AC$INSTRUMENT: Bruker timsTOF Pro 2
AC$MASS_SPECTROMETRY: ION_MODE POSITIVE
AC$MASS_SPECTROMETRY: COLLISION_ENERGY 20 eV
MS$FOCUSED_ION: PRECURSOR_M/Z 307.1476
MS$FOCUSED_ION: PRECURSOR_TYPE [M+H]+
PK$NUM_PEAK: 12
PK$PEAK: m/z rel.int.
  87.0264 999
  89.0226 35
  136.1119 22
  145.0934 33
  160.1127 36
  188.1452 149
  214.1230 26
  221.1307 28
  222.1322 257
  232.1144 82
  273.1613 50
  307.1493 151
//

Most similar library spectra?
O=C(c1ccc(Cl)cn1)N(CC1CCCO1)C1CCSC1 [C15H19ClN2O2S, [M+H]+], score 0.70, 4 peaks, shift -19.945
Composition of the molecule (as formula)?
C16H22N2O2S
Precursor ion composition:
C16H23N2O2S+
Major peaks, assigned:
273.1613 C16H21N2O2+, 87.0264 C4H7S+
Structure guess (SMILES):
CCCc1ccccc1NC(=O)C(=O)N(C)C1CCSC1
Identity:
N-methyl-N'-(2-propylphenyl)-N-(thiolan-3-yl)ethanediamide
